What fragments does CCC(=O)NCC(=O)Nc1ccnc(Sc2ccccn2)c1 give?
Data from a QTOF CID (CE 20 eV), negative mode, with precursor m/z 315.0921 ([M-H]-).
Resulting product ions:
202.044:100 315.093:65 259.066:45 259.058:14 259.072:6 260.074:4 203.053:3
